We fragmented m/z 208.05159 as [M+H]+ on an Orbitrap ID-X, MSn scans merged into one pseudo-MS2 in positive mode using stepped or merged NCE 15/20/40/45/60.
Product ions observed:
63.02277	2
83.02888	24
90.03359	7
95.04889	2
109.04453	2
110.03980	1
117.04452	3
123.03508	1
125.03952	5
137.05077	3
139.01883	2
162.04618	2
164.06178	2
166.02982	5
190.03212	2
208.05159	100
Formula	C9H6FN3O2
Fragments	125.03952 C7H6FO+
Smiles	O=C(O)c1ccc(-n2cncn2)c(F)c1
